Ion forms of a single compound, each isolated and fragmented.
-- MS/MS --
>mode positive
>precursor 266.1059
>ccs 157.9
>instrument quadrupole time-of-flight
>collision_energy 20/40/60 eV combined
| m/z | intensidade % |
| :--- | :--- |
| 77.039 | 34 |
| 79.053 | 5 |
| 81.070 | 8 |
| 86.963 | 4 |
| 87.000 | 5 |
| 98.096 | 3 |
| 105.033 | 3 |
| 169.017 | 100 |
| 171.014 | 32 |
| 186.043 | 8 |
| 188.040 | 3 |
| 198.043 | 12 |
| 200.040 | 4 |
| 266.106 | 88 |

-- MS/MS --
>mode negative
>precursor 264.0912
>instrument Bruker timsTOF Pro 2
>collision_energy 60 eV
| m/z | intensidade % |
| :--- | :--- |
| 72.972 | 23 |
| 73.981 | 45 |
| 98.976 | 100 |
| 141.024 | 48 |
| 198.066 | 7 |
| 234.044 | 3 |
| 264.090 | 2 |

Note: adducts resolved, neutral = 265.0986 from 266.1059 as [M+H]+; 265.0985 from 264.0912 as [M-H]-.
Formula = C13H16ClN3O
Fragments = from the [M+H]+ precursor, 198.043 C8H9ClN3O+, 186.043 C7H9ClN3O+, 169.017 C7H6ClN2O+, 81.070 C6H9+, 77.039 C6H5+
Smiles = O=C(c1[nH]nc(C2CC2)c1Cl)N1CC2CCC1C2
